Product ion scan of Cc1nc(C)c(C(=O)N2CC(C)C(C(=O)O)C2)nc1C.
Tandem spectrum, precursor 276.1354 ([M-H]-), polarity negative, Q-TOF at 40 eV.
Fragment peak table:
121.077, int 1.00 = C7H9N2-; 232.144, int 0.14 = C13H18N3O-; 146.071, int 0.06 = C8H8N3-
